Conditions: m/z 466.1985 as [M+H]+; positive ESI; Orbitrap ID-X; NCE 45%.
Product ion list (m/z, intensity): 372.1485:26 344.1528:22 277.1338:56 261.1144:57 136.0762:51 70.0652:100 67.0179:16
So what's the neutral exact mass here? 465.1913. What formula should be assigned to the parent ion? C26H24N7O2+. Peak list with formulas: 261.1144 C16H13N4+, 136.0762 C8H10NO+, 70.0652 C4H8N+, 67.0179 C4H3O+. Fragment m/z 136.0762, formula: C8H10NO+. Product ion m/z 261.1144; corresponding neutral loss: C10H11N3O2. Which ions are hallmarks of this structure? 70.0652 = pyrrolinium (proline/pyrrolidine immonium). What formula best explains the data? C26H23N7O2. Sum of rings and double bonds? 19. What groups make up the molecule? amide, benzene ring, pyridine, pyrrolidine, imidazole, alkyne. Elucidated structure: CC#CC(=O)N1CCCC1c1nc(-c2ccc(C(=O)Nc3ccccn3)cc2)c2c(N)nccn12. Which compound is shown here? Acalabrutinib.
